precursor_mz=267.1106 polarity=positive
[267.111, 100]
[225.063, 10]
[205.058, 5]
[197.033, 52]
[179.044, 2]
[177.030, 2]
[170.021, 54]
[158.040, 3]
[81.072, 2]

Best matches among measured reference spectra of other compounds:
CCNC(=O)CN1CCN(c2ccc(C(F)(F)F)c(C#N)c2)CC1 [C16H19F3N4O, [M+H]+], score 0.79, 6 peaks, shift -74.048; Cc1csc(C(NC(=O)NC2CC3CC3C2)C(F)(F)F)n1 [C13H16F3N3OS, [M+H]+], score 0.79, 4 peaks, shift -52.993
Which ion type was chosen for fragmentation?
[M+H-H2O]+
Neutral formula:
C14H15F3N2O
Assign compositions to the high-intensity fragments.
225.063 C11H8F3N2+, 205.058 C11H7F2N2+, 197.033 C9H4F3N2+, 170.021 C8H3F3N+
2D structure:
CC1CCN(c2cc(C#N)ccc2C(F)(F)F)CC1O
Which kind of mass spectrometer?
Bruker timsTOF Pro 2
Energy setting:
20/40/60 eV combined
CCS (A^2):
155.0
